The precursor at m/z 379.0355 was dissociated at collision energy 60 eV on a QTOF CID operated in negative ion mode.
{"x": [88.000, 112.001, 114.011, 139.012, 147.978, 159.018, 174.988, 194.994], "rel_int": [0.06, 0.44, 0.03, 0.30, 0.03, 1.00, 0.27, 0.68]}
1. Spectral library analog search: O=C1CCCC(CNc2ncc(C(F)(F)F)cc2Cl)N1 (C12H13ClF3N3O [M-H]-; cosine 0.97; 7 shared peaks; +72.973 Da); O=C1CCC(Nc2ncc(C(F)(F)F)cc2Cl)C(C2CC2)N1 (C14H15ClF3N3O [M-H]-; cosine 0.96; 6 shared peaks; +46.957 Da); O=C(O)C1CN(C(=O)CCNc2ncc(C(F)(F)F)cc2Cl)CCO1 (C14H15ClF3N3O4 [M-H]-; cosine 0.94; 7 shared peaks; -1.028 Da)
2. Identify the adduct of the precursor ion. [M-H]-
3. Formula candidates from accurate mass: C14H9F5N2O5 (-1.0 ppm), C14H13Cl2F3N4O (+2.4 ppm), C11H13FN4O8S (-2.7 ppm), C18H12N4O2S2 (+6.9 ppm); 202 CHNOPSFCl formulas within 10 ppm
4. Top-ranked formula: C14H13Cl2F3N4O
5. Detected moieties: amide, pyridine, trifluoromethyl, aryl chloride
6. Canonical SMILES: Cn1cc(Cl)cc1C(=O)NCCNc1ncc(C(F)(F)F)cc1Cl
